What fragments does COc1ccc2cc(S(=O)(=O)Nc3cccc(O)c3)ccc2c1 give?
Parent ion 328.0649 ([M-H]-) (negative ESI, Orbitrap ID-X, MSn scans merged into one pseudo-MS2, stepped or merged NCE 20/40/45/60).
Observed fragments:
156.0578  53.4 [C11H8O-], 180.0579  11.6, 208.0527  14.1, 209.0605  13.5, 247.0636  9.0, 248.0713  26.2
249.0791  100.0, 328.0648  68.6 [C17H14NO4S-]
